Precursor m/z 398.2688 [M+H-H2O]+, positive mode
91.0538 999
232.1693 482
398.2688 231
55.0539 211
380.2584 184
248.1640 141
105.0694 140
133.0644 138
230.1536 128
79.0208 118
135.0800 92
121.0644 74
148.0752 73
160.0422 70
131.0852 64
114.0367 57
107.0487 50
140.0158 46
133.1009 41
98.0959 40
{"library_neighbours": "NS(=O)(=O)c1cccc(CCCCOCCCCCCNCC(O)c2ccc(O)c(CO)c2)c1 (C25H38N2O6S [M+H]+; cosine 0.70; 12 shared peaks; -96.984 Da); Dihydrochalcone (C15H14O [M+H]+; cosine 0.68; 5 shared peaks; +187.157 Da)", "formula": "C25H37NO4", "class": "Benzyl alcohols", "smiles": "C(CCOCCCCCCNCC(O)c1ccc(O)c(CO)c1)Cc1ccccc1", "name": "salmeterol", "instrument": "Orbitrap ID-X", "collision_energy": "stepped or merged NCE 20/30/60"}
